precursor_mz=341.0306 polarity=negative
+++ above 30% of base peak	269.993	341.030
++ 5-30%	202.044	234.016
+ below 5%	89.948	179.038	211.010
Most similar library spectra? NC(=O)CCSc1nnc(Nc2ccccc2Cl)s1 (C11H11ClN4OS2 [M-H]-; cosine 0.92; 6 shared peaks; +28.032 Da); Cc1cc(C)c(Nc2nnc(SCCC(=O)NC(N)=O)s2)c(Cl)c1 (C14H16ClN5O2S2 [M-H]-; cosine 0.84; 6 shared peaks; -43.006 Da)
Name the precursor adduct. [M-H]-
Give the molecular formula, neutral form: C13H15ClN4OS2
Translate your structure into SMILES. Cc1cc(C)c(Nc2nnc(SCCC(N)=O)s2)c(Cl)c1
Instrument: Bruker timsTOF Pro 2
Which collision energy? 20 eV
Collision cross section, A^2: 174.8
